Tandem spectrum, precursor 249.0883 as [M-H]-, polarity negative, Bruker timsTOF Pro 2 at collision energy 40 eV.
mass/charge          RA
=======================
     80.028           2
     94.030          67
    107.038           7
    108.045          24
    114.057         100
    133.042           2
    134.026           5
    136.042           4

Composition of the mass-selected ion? C12H13N2O4-. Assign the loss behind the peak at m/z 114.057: C7H5NO2. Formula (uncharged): C12H14N2O4. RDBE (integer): 7. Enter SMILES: O=C(O)C1CCCN1C(=O)Cn1ccccc1=O.
